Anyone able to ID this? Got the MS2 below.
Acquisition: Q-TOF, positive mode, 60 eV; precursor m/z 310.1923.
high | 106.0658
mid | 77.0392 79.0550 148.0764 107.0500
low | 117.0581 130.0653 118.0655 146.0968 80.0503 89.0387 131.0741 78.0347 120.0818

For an [M+H]+ ion, the uncharged species has mass 310.1923 - 1.0073 = 309.1850 Da.
10 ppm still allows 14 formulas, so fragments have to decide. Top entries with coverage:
C16H24FN3O2 -0.7 ppm, 100%
C17H28NO2P -2.4 ppm, 100%
C19H23N3O +2.9 ppm, 100%
C16H27N3OS -8.0 ppm, 100%
Coverage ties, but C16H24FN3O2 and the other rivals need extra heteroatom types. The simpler C19H23N3O is right (+2.9 ppm; RDBE 10).
Here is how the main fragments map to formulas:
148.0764 C9H10NO+, loss of C10H14N2
117.0581 C8H7N+, loss of C11H17N2O
106.0658 C7H8N+, loss of C12H16N2O
79.0550 C6H7+, loss of C13H17N3O
77.0392 C6H5+, loss of C13H19N3O; phenyl
The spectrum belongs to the C19H23N3O compound CC(=O)Nc1cccc(CN2CCC(c3ccccn3)CC2)c1.
